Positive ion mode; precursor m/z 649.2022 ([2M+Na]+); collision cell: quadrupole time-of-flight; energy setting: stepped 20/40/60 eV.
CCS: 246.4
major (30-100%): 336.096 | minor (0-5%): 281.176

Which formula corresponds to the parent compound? C16H15N3O4. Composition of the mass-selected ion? C32H30N6NaO8+. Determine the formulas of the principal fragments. 336.096 C16H15N3NaO4+. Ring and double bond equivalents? 11.
